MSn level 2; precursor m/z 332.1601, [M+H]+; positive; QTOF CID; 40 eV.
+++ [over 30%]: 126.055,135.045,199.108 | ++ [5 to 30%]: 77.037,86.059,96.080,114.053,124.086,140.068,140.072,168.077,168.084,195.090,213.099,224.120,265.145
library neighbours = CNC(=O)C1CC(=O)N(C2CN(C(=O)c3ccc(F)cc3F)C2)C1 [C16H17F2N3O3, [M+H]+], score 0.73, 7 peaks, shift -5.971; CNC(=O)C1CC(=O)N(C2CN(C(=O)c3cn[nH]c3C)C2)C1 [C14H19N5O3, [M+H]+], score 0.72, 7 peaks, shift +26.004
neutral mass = 331.1532
candidate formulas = C17H21N3O4 (-1.2 ppm), C9H23ClFN7O3 (-2.0 ppm), C10H26N3O7P (+6.0 ppm), C20H23ClFN (+7.6 ppm), C18H19F2N3O (+9.7 ppm); 44 CHNOPSFCl formulas within 10 ppm
formula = C17H21N3O4
fragments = 224.120 C14H14N3+, 140.072 C7H10NO2+, 135.045 C8H7O2+, 126.055 C6H8NO2+, 96.080 C6H10N+
smiles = CNC(=O)C1CC(=O)N(C2CN(C(=O)c3ccc(OC)cc3)C2)C1
